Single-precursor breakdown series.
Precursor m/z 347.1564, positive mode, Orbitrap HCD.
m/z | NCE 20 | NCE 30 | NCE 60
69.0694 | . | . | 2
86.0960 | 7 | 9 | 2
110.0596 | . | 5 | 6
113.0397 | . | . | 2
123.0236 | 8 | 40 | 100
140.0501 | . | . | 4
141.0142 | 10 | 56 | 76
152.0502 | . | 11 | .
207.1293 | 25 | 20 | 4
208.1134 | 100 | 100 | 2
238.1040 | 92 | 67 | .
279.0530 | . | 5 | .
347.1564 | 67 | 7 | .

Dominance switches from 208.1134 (C12H15FNO+) to 123.0236 (C7H4FO+) across the collision energy range.
Q: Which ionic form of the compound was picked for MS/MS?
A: [M+H]+
Q: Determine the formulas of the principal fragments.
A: 208.1134 C12H15FNO+; 207.1293 C12H16FN2+; 152.0502 C8H7FNO+; 123.0236 C7H4FO+
Q: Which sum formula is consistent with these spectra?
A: C19H20F2N2O2
Q: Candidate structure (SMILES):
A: CC(C)(CNC(=O)c1ccccc1F)CNC(=O)c1ccccc1F
